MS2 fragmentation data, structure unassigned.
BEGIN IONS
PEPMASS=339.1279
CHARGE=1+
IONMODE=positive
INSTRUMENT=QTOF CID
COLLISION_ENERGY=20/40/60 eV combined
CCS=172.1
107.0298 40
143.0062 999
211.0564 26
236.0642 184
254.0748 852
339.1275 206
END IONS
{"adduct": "[M+H]+", "neutral_mass": "338.1197", "precursor_ion": "C17H21ClFN2O2+", "fragments": "254.0748 C13H14ClFNO+, 236.0642 C13H12ClFN+, 143.0062 C7H5ClF+, 107.0298 C7H4F+", "formula": "C17H20ClFN2O2", "rdbe": "8", "groups": "amide, tertiary amine, benzene ring, pyrrolidine, aryl fluoride, aryl chloride", "smiles": "O=C(NC1CC1)C1CC2OCCC2N1Cc1cccc(F)c1Cl"}
